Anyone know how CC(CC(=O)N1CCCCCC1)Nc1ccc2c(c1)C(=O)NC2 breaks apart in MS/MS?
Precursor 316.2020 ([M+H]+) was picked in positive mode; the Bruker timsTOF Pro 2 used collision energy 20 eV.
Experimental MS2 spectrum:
126.092: 5 [C7H12NO+]
142.123: 100 [C8H16NO+]
168.139: 18 [C10H18NO+]
175.087: 65 [C10H11N2O+]
316.202: 45 [C18H26N3O2+]
Ion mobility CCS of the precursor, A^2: 180.9
